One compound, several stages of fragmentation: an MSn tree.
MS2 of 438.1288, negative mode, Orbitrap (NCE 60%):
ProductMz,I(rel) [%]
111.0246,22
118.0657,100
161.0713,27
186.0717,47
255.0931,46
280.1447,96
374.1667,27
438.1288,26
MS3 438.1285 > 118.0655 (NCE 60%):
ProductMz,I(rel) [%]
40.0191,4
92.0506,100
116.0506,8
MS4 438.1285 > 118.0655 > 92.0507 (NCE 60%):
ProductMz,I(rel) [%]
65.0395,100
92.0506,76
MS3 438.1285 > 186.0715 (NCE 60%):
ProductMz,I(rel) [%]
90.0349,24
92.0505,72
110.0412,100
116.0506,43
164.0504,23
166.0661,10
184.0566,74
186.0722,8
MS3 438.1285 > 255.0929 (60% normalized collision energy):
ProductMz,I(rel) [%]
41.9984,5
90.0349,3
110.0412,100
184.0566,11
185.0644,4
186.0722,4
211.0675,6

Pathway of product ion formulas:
C23H21FN3O3S- -(C15H13FN2O3S)-> C8H8N- -(C2H2)-> C6H6N-
Fragmented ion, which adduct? [M-H]-. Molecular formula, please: C23H22FN3O3S. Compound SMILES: C(=O)(c1cccc(NS(=O)(=O)c2cccc(F)c2)c1)N1CCN(c2ccccc2)CC1.
